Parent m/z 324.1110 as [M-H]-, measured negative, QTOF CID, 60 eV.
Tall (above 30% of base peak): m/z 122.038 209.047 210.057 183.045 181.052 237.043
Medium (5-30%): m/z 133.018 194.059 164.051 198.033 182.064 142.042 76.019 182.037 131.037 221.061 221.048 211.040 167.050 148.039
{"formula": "C16H15N5O3", "name": "3,5-dimethoxy-N-[3-(1H-1,2,3,4-tetrazol-5-yl)phenyl]benzamide", "smiles": "COc1cc(OC)cc(C(=O)Nc2cccc(-c3nnn[nH]3)c2)c1"}
